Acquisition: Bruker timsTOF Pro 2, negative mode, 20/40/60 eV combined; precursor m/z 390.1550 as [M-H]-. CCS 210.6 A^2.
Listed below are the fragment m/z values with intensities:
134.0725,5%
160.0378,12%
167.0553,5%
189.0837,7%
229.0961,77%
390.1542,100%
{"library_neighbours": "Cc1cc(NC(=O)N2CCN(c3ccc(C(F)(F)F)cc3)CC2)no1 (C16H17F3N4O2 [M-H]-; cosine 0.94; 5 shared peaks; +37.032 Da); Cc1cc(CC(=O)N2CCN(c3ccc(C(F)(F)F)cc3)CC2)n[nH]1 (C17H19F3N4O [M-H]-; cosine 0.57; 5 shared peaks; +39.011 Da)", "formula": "C19H20F3N5O", "smiles": "c1cc(N2CCN(C(=O)Nc3cnc(C4CC4)nc3)CC2)ccc1C(F)(F)F"}
